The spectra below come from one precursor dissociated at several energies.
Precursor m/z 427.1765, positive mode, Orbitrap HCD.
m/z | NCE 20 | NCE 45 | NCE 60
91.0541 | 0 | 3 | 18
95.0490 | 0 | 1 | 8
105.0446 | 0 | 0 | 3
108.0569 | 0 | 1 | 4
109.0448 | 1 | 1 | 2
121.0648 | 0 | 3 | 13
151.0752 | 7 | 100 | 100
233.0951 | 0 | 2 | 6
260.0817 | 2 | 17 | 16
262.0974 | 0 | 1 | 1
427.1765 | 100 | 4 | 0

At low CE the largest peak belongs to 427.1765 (C25H23N4O3+); by high CE, 151.0752 (C9H11O2+) is largest.
adduct	[M+H]+
formula	C25H22N4O3
smiles	COc1cc(CNC(=O)c2cnc(-c3ccccc3)nc2-c2ccncc2)cc(OC)c1
